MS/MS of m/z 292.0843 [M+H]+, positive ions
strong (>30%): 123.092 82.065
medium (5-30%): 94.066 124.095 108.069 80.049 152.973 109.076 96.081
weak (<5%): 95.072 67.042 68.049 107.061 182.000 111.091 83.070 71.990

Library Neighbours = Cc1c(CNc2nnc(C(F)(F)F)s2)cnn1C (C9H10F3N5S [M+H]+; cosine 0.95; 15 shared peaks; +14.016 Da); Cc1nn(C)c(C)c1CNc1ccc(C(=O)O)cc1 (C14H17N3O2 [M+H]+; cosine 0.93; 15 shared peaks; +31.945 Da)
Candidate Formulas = C13H14N3O3P (-0.9 ppm), C10H12F3N5S (+1.6 ppm), C7H19ClN3O5P (+6.7 ppm), C10H7F2N9 (-7.6 ppm), C12H10F5N3 (-8.5 ppm); 42 CHNOPSFCl formulas within 10 ppm
Formula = C10H12F3N5S
Smiles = Cc1nn(C)c(C)c1CNc1nnc(C(F)(F)F)s1
Instrument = Bruker timsTOF Pro 2
Collision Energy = 60 eV
Ccs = 162.6
